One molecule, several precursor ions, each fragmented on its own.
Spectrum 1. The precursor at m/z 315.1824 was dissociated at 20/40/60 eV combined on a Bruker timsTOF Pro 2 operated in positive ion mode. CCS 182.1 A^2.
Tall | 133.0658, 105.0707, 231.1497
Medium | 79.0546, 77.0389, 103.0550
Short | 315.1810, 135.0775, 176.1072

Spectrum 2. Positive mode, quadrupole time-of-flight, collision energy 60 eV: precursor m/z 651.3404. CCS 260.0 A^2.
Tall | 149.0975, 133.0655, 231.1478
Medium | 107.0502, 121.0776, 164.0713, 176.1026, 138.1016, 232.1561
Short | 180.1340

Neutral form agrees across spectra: 314.1751 from 315.1824 as [M+H]+; 314.1756 from 651.3404 as [2M+Na]+.
Top-ranked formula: C17H22N4O2. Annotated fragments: from the [2M+Na]+ precursor, 138.1016 C7H12N3+, 133.0655 C9H9O+. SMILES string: Cc1cc(C)cc(C(=O)N2CCN(Cc3nc(C)no3)CC2)c1.
